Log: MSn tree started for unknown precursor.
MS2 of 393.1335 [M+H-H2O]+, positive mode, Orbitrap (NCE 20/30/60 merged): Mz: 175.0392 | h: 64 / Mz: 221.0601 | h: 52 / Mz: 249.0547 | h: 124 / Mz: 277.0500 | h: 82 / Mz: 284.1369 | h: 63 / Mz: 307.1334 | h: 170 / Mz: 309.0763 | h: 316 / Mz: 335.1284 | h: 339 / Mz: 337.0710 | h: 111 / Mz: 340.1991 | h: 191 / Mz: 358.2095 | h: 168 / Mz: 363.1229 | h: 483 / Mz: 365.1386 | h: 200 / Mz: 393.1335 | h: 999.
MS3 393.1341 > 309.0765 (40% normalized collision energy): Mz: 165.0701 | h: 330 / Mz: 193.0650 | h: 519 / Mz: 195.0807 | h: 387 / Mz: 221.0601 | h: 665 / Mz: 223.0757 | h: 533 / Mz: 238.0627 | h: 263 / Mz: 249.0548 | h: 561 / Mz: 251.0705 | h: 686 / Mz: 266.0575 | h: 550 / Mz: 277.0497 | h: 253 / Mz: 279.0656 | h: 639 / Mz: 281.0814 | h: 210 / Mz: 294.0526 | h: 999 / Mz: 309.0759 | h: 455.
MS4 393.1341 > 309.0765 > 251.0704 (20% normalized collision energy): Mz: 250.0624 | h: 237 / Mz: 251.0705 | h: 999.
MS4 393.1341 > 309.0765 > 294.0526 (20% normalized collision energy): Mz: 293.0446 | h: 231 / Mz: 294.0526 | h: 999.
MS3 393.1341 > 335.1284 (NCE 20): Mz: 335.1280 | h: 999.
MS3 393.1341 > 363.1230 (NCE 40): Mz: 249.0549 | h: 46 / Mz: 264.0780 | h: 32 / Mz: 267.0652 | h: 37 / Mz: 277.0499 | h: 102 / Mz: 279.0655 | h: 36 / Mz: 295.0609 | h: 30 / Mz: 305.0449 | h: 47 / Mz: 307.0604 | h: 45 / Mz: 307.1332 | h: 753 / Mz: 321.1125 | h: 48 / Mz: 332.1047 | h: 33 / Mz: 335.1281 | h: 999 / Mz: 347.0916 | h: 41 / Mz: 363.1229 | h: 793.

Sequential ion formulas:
C23H21O6+ -(C5H8O)-> C18H13O5+ -(C2H2O2)-> C16H11O3+
C23H21O6+ -(C5H8O)-> C18H13O5+ -(CH3)-> C17H10O5+
C23H21O6+ -(C2H2O2)-> C21H19O4+
C23H21O6+ -(CH2O)-> C22H19O5+
Question: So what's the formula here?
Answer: C23H22O7
Question: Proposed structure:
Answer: COc1ccc2c(c1CC=C(C)C)OC1COc3cc4c(cc3C1(O)C2=O)OCO4
Question: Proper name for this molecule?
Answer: Usararotenoid C
